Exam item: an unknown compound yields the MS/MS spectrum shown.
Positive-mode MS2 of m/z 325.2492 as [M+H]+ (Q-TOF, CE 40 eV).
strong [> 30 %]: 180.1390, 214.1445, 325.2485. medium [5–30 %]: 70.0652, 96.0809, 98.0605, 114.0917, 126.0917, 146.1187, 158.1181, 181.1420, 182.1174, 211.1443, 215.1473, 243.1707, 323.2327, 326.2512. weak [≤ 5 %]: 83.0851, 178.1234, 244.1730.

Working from [M+H]+: M = 325.2492 - 1.0073 = 324.2419 Da.
A 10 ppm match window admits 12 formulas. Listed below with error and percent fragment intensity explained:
C18H32N2O3 +1.9 ppm, 89%
C12H33N6O2P +5.1 ppm, 47%
C16H29FN6 -5.7 ppm, 70%
m/z 158.1181 unexplained by C16H29FN6; explained by C18H32N2O3 as C8H16NO2+.
Taking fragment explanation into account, C18H32N2O3 ranks highest (+1.9 ppm; RDBE 4).
MS2 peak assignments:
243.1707 C12H23N2O3+, loss of C6H10
214.1445 C11H20NO3+, loss of C7H13N
180.1390 C11H18NO+, loss of C7H15NO2
158.1181 C8H16NO2+, loss of C10H17NO
146.1187 C7H16NO2+, loss of C11H17NO
126.0917 C7H12NO+, loss of C11H21NO2
114.0917 C6H12NO+, loss of C12H21NO2
98.0605 C5H8NO+, loss of C13H25NO2
96.0809 C6H10N+, loss of C12H23NO3
The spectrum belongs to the C18H32N2O3 compound COC1(CO)CCN(C(=O)C2CCN(C3CCCCC3)C2)CC1.
